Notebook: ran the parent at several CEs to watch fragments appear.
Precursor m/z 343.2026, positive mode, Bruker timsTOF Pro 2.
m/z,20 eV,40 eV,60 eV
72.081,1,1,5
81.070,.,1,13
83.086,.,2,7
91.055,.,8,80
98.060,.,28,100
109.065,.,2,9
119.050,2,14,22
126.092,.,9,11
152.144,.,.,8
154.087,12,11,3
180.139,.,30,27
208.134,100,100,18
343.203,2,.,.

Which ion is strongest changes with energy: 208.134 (C12H18NO2+) at the low end, 98.060 (C5H8NO+) at the high end.
- So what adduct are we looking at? [M+H]+
- Label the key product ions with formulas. 208.134 C12H18NO2+; 180.139 C11H18NO+; 154.087 C8H12NO2+; 126.092 C7H12NO+; 119.050 C8H7O+; 98.060 C5H8NO+; 91.055 C7H7+; 81.070 C6H9+
- Give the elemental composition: C20H26N2O3
- Give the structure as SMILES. O=C(NC1COc2ccccc21)C1CCCCC1C(=O)N1CCCC1
